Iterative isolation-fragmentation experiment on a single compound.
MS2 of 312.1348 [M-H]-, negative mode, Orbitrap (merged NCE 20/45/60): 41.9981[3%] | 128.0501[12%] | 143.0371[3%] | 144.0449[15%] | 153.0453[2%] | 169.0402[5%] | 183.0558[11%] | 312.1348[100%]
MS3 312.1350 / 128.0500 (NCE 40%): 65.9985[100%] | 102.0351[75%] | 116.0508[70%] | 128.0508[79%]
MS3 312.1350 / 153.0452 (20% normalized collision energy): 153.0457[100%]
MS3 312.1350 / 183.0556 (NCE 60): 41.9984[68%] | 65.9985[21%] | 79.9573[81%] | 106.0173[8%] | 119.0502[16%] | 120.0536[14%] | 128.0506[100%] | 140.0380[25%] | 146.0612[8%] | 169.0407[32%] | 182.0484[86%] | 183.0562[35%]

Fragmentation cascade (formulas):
C17H18N3O3-, minus C8H12N2O3 gives C9H6N-
C17H18N3O3-, minus C7H13NO3 gives C10H5N2-
C17H18N3O3-, minus C6H11NO2 gives C11H7N2O-
Formula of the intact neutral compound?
C17H19N3O3
SMILES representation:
CC1CCN(C(=O)CNC(=O)c2c[nH]c3ccccc3c2=O)C1
